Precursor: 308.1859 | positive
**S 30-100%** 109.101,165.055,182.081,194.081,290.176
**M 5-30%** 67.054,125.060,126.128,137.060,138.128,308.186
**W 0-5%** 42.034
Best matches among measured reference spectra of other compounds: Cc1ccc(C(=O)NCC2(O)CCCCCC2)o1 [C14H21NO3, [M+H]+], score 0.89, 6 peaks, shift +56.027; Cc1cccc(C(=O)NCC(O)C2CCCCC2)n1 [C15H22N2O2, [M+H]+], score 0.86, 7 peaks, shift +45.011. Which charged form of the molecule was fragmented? [M+H]+. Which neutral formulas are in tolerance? C17H25NO4 (+0.9 ppm), C15H27F2NOS (+1.6 ppm), C10H22F5N5 (-3.0 ppm), C18H21N5 (-3.5 ppm), C12H26ClN5O2 (+3.6 ppm); 8 CHNOPSFCl formulas within 5 ppm. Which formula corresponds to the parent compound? C17H25NO4. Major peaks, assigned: 290.176 C17H24NO3+; 194.081 C10H12NO3+; 182.081 C9H12NO3+. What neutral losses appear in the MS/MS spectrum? H2O (water) to 290.176. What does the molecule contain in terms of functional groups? amide; alcohol; methoxy; benzene ring. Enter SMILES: COc1cccc(OCC(=O)NCC(O)C2CCCCC2)c1. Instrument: Orbitrap ID-X. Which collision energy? NCE 20.
